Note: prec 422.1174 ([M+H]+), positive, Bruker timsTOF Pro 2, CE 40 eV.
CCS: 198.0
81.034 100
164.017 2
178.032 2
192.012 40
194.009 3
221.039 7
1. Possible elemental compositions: C22H19N3O4S (+1.2 ppm), C10H19F3N7O6P (+3.5 ppm), C10H20ClF3N9O2P (-4.0 ppm); 206 CHNOPSFCl formulas within 10 ppm
2. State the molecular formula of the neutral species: C22H19N3O4S
3. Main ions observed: 192.012 C9H6NO2S+; 81.034 C5H5O+
4. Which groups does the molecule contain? amide, benzene ring, furan, thiophene
5. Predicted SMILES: c1ccccc1NC(=O)CN(Cc1ccco1)C(=O)c1nc(-c2cccs2)oc1C
